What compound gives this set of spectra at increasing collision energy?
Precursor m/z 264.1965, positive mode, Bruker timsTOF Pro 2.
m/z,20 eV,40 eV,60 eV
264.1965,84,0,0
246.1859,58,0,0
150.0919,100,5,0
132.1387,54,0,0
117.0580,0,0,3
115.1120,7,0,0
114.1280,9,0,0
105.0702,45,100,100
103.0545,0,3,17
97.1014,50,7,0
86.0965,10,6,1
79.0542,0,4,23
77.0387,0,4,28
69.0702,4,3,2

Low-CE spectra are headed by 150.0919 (C9H12NO+); high-CE spectra are headed by 105.0702 (C8H9+).
- The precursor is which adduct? [M+H]+
- Peak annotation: 246.1859 C16H24NO+, 150.0919 C9H12NO+, 132.1387 C7H18NO+, 105.0702 C8H9+, 103.0545 C8H7+, 97.1014 C7H13+, 79.0542 C6H7+, 77.0387 C6H5+
- Top-ranked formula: C16H25NO2
- Which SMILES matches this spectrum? Cc1ccc(CC(=O)NC(CCO)C(C)(C)C)cc1
